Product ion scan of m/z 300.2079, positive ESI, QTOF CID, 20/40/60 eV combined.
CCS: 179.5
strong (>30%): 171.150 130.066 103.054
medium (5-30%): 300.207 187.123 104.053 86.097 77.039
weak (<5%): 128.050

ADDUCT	[M+H]+
FRAGMENTS	187.123 C12H15N2+, 171.150 C9H19N2O+, 130.066 C9H8N+, 103.054 C8H7+, 86.097 C5H12N+, 77.039 C6H5+
FORMULA	C18H25N3O
RDBE	8
SMILES	CCN(CC(=O)NC1CCCC1)C(C)c1ccc(C#N)cc1
